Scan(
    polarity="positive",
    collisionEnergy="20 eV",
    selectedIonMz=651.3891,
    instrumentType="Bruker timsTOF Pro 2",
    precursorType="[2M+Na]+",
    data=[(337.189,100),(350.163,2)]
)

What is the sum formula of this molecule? C19H26N2O2.
